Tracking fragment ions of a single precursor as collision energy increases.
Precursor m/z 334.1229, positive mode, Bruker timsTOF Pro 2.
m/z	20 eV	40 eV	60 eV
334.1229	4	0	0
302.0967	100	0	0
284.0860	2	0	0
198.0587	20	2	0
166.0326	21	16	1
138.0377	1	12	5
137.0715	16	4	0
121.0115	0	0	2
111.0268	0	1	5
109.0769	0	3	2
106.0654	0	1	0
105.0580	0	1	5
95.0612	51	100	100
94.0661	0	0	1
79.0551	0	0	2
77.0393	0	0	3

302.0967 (C15H16N3O2S+) dominates at low energy and 95.0612 (C5H7N2+) at high energy.
{"adduct": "[M+H]+", "fragments": "302.0967 C15H16N3O2S+, 198.0587 C9H12NO2S+, 166.0326 C8H8NOS+, 138.0377 C7H8NS+, 137.0715 C7H9N2O+, 95.0612 C5H7N2+", "formula": "C16H19N3O3S", "smiles": "c1(NC(=O)CCc2cnn(C)c2)scc(C2CC2)c1C(=O)OC"}
